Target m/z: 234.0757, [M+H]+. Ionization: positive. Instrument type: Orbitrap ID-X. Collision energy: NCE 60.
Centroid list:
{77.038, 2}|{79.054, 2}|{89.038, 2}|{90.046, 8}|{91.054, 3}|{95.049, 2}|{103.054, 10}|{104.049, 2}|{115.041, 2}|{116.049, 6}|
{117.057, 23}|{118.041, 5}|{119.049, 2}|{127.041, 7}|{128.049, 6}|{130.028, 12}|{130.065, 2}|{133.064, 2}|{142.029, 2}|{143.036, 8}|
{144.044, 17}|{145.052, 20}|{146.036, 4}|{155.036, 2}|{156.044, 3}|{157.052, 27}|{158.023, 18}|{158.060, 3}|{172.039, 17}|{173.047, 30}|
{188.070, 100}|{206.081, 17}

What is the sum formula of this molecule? C12H11NO4. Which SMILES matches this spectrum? COc1cc2ccc(C(=O)O)nc2cc1OC.
